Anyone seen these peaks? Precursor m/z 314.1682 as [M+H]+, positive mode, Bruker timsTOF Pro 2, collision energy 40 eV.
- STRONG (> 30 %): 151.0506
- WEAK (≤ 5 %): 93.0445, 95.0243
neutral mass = 313.1602
candidate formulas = C15H21F2N3O2 (+2.4 ppm), C9H24ClN7O3 (-6.4 ppm), C17H28ClNS (-6.9 ppm), C8H18F3N9O (+7.3 ppm); 25 CHNOPSFCl formulas within 10 ppm
formula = C15H21F2N3O2
fragments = 151.0506 C7H7N2O2+
smiles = O=C(NC(C(F)F)C1CCCCC1)c1cc2n(n1)CCCO2
